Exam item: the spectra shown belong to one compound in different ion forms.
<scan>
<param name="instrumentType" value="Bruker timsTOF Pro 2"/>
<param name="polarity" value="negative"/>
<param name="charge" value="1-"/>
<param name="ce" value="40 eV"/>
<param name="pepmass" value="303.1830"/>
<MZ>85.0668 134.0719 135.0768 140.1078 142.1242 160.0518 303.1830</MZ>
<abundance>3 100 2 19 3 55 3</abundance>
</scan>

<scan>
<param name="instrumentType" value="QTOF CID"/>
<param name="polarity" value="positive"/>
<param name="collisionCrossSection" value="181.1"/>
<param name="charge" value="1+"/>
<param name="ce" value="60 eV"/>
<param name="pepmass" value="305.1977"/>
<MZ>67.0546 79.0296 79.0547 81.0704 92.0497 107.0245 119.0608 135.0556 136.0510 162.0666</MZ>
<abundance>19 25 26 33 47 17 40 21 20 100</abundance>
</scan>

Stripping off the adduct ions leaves 304.1903 from 303.1830 as [M-H]-; 304.1904 from 305.1977 as [M+H]+.
formula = C16H24N4O2
fragments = from the [M+H]+ precursor, 162.0666 C8H8N3O+, 119.0608 C7H7N2+, 92.0497 C6H6N+, 81.0704 C6H9+, 79.0547 C6H7+
smiles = CCCC1(CO)CCN(C(=O)Nc2ccc(C3CC3)nn2)C1
name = N-(6-cyclopropylpyridazin-3-yl)-3-(hydroxymethyl)-3-propylpyrrolidine-1-carboxamide
